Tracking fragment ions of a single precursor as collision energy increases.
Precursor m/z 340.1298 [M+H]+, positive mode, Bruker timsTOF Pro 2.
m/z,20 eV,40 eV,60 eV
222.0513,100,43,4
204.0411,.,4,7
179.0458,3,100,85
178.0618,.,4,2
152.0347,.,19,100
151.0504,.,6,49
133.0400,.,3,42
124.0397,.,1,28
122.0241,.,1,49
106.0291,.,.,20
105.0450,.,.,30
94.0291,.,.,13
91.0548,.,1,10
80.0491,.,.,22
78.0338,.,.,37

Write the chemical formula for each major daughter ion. 222.0513 C9H8N3O4+, 91.0548 C7H7+
MolecularFormula: C18H17N3O4
Annotation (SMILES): CCC(OC(=O)c1cnc2c(c1)c(=O)[nH]c(=O)n2C)c1ccccc1
